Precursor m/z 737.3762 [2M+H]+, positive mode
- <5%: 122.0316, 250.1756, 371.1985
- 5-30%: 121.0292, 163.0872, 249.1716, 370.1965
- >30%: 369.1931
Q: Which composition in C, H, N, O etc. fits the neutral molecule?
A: C20H24N4O3
Q: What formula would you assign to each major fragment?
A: 369.1931 C20H25N4O3+, 249.1716 C13H21N4O+, 163.0872 C9H11N2O+, 121.0292 C7H5O2+
Q: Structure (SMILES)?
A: Cc1ncc(C(=O)N2CCN(C(=O)c3ccc(O)cc3)CC2)c(C(C)C)n1
Q: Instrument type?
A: Bruker timsTOF Pro 2
Q: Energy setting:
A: stepped 20/40/60 eV
Q: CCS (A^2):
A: 279.2
